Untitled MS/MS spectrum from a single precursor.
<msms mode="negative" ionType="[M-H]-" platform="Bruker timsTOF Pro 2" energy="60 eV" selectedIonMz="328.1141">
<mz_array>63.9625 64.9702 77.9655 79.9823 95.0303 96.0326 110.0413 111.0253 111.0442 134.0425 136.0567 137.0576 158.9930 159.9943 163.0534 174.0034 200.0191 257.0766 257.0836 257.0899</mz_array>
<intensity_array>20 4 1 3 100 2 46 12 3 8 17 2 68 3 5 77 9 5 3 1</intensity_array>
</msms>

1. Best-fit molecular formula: C14H20FN3O3S
2. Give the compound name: 3-[4-(4-fluorobenzenesulfonamido)piperidin-1-yl]propanamide
3. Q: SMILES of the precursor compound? NC(=O)CCN1CCC(NS(=O)(=O)c2ccc(F)cc2)CC1
